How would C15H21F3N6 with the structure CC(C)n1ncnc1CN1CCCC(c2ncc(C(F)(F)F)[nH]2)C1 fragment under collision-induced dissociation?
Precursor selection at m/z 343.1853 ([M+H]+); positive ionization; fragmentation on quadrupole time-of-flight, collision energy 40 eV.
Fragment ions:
96.0819 | 0.043
163.0484 | 0.252
189.0645 | 0.084
232.1066 | 1.000
